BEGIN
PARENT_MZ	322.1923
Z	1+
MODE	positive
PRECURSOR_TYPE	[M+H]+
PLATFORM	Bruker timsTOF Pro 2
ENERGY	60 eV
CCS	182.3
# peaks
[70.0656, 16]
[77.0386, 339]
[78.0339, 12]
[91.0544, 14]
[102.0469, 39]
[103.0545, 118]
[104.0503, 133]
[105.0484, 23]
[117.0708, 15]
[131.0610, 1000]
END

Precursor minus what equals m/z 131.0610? C12H17NO. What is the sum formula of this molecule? C20H23N3O. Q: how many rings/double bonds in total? 11. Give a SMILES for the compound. OCC1CN(Cc2ccc3cn[nH]c3c2)CCC1c1ccccc1.
